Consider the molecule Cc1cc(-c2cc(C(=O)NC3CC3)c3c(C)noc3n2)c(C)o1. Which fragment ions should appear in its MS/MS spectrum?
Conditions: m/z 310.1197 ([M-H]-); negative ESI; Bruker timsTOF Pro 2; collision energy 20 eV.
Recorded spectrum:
82.0302: 2 / 158.0616: 3 / 186.0560: 100 / 200.0719: 24 / 212.0587: 2 / 227.0826: 58 / 283.1089: 18 / 310.1202: 43
Collision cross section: 180.0
